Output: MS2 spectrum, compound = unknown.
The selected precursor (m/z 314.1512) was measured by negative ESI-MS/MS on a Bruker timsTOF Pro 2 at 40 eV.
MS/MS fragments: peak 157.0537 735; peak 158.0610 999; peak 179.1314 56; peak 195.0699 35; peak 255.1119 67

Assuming [M-H]-, what neutral mass results? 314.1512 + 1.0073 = 315.1585 Da.
Elemental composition C17H21N3O3 (+0.6 ppm, RDBE 9), picked from 34 formulas within 10 ppm.
Fragment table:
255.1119 C15H15N2O2-, loss of C2H5NO
195.0699 C13H9NO-, loss of C4H11N2O2
158.0610 C10H8NO-, loss of C7H12N2O2
157.0537 C10H7NO-, loss of C7H13N2O2
Record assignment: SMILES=NC(=O)CC1(O)CCCN(Cc2cc3ccccc3[nH]c2=O)C1; formula=C17H21N3O3
